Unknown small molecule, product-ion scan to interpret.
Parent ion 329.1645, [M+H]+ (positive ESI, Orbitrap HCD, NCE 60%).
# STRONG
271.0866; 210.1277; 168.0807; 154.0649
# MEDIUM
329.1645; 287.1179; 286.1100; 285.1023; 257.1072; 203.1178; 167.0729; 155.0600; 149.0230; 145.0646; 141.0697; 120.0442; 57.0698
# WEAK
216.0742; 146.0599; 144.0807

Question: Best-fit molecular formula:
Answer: C22H20N2O
Question: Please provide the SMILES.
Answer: CC(C)Cc1nc2ccccc2c(=O)n1-c1cccc2ccccc12
